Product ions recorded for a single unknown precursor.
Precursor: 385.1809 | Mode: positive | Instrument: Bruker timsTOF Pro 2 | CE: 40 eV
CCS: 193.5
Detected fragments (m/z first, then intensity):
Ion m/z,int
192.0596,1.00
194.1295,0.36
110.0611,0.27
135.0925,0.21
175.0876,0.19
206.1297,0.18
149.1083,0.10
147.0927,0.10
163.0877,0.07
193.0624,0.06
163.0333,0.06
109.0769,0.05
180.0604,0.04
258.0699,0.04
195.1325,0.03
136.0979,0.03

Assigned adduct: [M+H]+. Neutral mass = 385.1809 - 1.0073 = 384.1736 Da.
Formula: C19H24N6OS, +1.0 ppm, RDBE 11 (one of 89 candidates at 10 ppm).
My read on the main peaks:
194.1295 C10H16N3O+, loss of C9H9N3S
192.0596 C9H10N3S+, loss of C10H15N3O
175.0876 C10H11N2O+, loss of C9H14N4S
135.0925 C8H11N2+, loss of C11H14N4OS
110.0611 C6H8NO+, loss of C13H17N5S
Which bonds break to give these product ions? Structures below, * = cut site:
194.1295 *C1CC(=O)N(C)C1c1cnn(C)c1C
192.0596 *CNc1ncnc2sc(CC)cc12
110.0611 *CC1CC(=O)N(C)C1*
With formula C19H24N6OS, the structure that explains the spectrum is CCc1cc2c(NCC3CC(=O)N(C)C3c3cnn(C)c3C)ncnc2s1.
